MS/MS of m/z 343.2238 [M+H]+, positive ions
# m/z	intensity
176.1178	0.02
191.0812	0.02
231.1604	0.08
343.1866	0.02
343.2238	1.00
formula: C18H26N6O
name: 1-{2-methyl-5H,6H,7H-cyclopenta[d]pyrimidin-4-yl}-4-{[3-(propan-2-yl)-1,2,4-oxadiazol-5-yl]methyl}piperazine
smiles: Cc1nc2c(c(N3CCN(Cc4nc(C(C)C)no4)CC3)n1)CCC2
instrument: Orbitrap ID-X
collision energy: NCE 20%
